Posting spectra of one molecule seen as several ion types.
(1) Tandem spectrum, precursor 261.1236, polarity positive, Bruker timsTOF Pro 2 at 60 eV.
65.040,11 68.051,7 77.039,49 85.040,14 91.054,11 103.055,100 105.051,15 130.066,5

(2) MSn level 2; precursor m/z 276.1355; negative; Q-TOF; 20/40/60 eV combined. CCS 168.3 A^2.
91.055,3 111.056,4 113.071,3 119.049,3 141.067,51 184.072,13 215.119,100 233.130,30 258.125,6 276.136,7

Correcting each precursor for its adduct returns 277.1429 from 261.1236 as [M+H-NH3]+; 277.1428 from 276.1355 as [M-H]-.
1. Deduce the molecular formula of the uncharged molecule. C14H19N3O3
2. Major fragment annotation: from the [M-H]- precursor, 258.125 C14H16N3O2-; 233.130 C13H17N2O2-; 215.119 C13H15N2O-; 184.072 C7H10N3O3-; 141.067 C6H9N2O2-
3. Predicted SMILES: NC(=O)N1CCC(NC(=O)C(O)Cc2ccccc2)C1
